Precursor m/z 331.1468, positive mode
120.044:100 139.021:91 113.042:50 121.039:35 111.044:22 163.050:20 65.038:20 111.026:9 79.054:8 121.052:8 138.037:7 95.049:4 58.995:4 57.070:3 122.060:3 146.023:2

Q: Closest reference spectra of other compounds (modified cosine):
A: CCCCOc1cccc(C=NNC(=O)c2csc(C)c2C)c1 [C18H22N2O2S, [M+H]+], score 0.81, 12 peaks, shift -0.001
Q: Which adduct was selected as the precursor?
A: [M+H]+
Q: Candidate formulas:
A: C16H24FO4P (-0.3 ppm), C18H22N2O2S (-2.0 ppm), C9H24FN6O2PS (-2.4 ppm); 30 CHNOPSFCl formulas within 5 ppm
Q: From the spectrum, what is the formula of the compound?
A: C18H22N2O2S
Q: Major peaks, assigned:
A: 163.050 C8H7N2O2+; 139.021 C7H7OS+; 121.052 C7H7NO+; 120.044 C7H6NO+; 113.042 C6H9S+; 111.026 C6H7S+; 79.054 C6H7+; 65.038 C5H5+
Q: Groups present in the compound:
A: amide, benzene ring, thiophene
Q: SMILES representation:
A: Cc1scc(C(=O)NN=Cc2ccc(OCC(C)C)cc2)c1C
Q: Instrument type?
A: Orbitrap ID-X
Q: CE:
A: NCE 60
